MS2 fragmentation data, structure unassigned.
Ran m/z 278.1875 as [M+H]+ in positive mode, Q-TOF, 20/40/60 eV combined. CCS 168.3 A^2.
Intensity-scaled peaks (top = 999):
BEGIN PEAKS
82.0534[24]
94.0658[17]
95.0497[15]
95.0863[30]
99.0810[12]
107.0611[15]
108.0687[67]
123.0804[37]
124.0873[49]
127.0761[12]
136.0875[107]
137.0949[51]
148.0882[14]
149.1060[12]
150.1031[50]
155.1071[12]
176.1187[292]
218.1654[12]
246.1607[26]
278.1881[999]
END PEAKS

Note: [M+H]+ assumed; M = 278.1875 - 1.0073 = 277.1802 Da.
Entry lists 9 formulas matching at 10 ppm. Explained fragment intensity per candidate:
C13H28NO3P -1.6 ppm, 83%
C8H23N9S +1.8 ppm, 38%
C15H23N3O2 +4.3 ppm, 99%
C8H20FN9O +9.9 ppm, 78%
The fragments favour C15H23N3O2 (+4.3 ppm; RDBE 6).
Sub-formulas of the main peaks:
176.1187 C10H14N3+, loss of C5H10O2
150.1031 C8H12N3+, loss of C7H12O2
137.0949 C9H13O+, loss of C6H11N3O
136.0875 C7H10N3+, loss of C8H14O2
108.0687 C6H8N2+, loss of C9H16NO2
Observed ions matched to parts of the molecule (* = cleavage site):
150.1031 *CCN(*)c1cc(C)nc(C)n1
136.0875 *CN(*)c1cc(C)nc(C)n1
108.0687 *c1cc(C)nc(C)n1
Taken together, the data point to methyl (2S,3S)-1-(2,6-dimethylpyrimidin-4-yl)-2-(propan-2-yl)pyrrolidine-3-carboxylate (C15H23N3O2; COC(=O)C1CCN(c2cc(C)nc(C)n2)C1C(C)C).
